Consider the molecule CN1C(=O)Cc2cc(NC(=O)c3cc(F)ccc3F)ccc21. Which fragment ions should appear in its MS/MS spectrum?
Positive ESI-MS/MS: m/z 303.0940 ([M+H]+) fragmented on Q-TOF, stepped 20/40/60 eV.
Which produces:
91.054=8% 113.020=27%
117.058=5% 118.065=4%
128.050=2% 134.060=3%
136.076=4% 141.015=60%
146.061=17% 147.060=9%
149.047=3% 161.071=5%
162.079=10% 164.071=9%
285.083=7% 303.094=100%
CCS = 172.7
